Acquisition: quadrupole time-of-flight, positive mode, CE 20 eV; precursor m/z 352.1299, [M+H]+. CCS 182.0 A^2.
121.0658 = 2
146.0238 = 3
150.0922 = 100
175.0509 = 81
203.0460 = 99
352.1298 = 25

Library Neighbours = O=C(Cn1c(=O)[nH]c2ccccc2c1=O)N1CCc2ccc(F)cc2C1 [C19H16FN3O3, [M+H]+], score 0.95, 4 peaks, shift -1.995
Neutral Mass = 351.1219
Formula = C19H17N3O4
Fragments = 203.0460 C10H7N2O3+; 175.0509 C9H7N2O2+; 150.0922 C9H12NO+; 146.0238 C8H4NO2+
Smiles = O=C(Cn1c(=O)[nH]c2ccccc2c1=O)N1CCc2ccc(O)cc2C1
